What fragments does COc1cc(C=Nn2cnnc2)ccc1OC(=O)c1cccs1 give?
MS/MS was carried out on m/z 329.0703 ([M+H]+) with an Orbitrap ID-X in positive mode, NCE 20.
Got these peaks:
30-100%: m/z 70.0397 110.9898 260.0379
5-30%: m/z 329.0703
0-5%: m/z 261.0332
